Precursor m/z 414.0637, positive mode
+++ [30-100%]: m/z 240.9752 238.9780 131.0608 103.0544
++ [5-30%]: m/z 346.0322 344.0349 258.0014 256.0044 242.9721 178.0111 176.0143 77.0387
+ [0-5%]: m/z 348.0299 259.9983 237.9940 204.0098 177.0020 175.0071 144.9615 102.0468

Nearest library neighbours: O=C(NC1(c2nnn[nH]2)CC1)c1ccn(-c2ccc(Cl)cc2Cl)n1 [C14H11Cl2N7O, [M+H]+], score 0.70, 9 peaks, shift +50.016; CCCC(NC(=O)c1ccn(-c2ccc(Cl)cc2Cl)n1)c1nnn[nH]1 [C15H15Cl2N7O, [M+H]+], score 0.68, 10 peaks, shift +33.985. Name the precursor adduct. [M+H]+. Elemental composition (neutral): C18H13Cl2N7O. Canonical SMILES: O=C(NC(c1ccccc1)c1nn[nH]n1)c1ccn(-c2ccc(Cl)cc2Cl)n1. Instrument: Bruker timsTOF Pro 2. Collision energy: stepped 20/40/60 eV. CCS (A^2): 198.5.
